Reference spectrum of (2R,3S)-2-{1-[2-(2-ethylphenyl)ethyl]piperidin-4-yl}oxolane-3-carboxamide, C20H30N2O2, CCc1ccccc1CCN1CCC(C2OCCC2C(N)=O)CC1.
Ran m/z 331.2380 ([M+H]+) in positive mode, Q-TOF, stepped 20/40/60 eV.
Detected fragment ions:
+++ >30% at m/z 105.070 [C8H9+] 133.102 [C10H13+] 331.239 [C20H31N2O2+].
++ 5-30% at m/z 79.054 [C6H7+] 91.055 [C7H7+].
+ <5% at m/z 77.039 [C6H5+] 103.055 [C8H7+] 131.086 [C10H11+] 156.139 [C9H18NO+] 162.128 [C11H16N+] 211.144 [C11H19N2O2+] 314.211 [C20H28NO2+].
Ion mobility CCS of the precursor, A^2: 180.6
